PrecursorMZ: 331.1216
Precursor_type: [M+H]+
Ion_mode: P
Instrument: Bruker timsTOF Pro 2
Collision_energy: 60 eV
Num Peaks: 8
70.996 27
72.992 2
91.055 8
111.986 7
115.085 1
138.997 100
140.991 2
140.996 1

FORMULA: C16H18N4O2S
SMILES: O=C(CNC(=O)Nc1nc(Cc2ccccc2)cs1)NC1CC1
